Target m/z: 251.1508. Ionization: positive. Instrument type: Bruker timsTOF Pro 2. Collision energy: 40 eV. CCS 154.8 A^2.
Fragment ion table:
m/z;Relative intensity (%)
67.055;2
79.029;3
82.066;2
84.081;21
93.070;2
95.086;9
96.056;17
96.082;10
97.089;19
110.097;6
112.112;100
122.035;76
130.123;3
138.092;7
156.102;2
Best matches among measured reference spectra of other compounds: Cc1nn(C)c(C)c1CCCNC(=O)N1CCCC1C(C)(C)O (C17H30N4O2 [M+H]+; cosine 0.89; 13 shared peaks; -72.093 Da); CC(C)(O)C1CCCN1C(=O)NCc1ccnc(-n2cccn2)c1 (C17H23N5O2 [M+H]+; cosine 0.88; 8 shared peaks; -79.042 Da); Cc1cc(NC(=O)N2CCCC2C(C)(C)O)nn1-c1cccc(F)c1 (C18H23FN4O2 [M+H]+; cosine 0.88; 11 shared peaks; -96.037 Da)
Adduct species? [M+H]+
neutral_monoisotopic_mass: 250.1430
Give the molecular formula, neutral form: C12H18N4O2
Precursor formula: C12H19N4O2+
Q: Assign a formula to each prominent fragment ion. 122.035 C5H4N3O+, 112.112 C7H14N+, 97.089 C6H11N+, 96.056 C4H6N3+, 84.081 C5H10N+
Connectivity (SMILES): CC(C)(O)C1CCCN1C(=O)Nc1cccnn1
